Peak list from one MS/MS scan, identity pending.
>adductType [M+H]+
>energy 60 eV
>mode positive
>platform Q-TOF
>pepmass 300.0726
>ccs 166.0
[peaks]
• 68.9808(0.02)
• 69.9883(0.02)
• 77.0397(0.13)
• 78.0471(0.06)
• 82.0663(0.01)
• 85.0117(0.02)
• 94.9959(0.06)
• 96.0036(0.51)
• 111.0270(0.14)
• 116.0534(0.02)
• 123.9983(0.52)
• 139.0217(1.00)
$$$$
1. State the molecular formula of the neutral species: C13H17NO3S2
2. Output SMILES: CCc1ccc(C(=O)NC2(C(=O)O)CCSCC2)s1
